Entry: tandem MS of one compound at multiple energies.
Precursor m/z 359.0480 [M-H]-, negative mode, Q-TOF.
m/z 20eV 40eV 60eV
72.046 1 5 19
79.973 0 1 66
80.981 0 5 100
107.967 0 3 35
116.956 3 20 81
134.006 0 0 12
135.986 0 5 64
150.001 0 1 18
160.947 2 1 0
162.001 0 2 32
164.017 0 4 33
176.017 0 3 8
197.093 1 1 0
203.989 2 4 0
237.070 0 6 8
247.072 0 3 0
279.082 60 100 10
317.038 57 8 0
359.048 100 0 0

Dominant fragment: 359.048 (C14H16ClN2O5S-) at low energy, 80.981 (C4HS-) at high energy.
1. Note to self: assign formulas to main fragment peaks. 317.038 C12H14ClN2O4S-; 279.082 C13H15N2O3S-; 164.017 C8H6NOS-; 162.001 C8H4NOS-; 150.001 C7H4NOS-; 135.986 C6H2NOS-; 134.006 C7H4NS-; 116.956 C4H2ClS-
2. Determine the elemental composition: C14H17ClN2O5S
3. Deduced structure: CC(=O)N(CC(=O)O)CC1CN(C(=O)c2ccc(Cl)s2)CCO1
